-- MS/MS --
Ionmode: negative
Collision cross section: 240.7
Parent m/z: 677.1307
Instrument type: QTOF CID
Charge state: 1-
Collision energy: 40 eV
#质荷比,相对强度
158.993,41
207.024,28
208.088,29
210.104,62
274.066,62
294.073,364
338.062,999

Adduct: [2M-H]-
Formula: C14H14FN3O4S
Smiles: c1cc(C(=O)O)cc(S(=O)(=O)N2CCC(n3cccn3)C2)c1F
